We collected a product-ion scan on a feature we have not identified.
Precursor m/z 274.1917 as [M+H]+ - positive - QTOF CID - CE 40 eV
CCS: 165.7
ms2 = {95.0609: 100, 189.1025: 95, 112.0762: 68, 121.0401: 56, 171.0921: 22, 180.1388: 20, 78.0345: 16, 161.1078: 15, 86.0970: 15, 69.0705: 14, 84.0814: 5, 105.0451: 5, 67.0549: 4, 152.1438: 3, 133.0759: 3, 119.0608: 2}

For [M+H]+ the neutral molecule weighs 274.1917 - 1.0073 = 273.1844.
Note: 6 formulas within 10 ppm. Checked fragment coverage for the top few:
C16H23N3O +1.1 ppm, 92%
C13H24FN3O2 -3.0 ppm, 48%
C14H28NO2P -4.9 ppm, 25%
C15H28ClNO -5.6 ppm, 21%
C9H20FN9 +6.8 ppm, 36%
Fragment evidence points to C16H23N3O; deviation +1.1 ppm, 7 rings plus double bonds.
Assign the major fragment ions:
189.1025 C11H13N2O+, loss of piperidine (C5H11N)
180.1388 C11H18NO+, loss of C5H6N2
171.0921 C11H11N2+, loss of C5H13NO
161.1078 C10H13N2+, loss of C6H11NO
112.0762 C6H10NO+, loss of C10H14N2
95.0609 C5H7N2+, loss of C11H17NO
86.0970 C5H12N+, loss of C11H12N2O
78.0345 C5H4N+, loss of C11H20N2O
69.0705 C5H9+, loss of C11H15N3O
Solution: N-[(1S,3R)-3-(piperidine-1-carbonyl)cyclopentyl]pyridin-2-amine (C16H23N3O), SMILES O=C(C1CCC(Nc2ccccn2)C1)N1CCCCC1.
